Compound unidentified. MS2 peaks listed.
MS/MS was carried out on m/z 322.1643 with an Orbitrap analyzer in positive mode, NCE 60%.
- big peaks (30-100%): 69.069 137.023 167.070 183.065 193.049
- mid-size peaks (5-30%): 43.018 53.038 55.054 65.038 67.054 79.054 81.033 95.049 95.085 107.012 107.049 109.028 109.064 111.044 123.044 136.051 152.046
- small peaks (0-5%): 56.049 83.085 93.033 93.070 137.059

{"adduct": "[M+H]+", "formula": "C17H23NO5", "smiles": "COc1cc(C(=O)NC2CCOC(C)(C)C2)cc2c1OCCO2"}
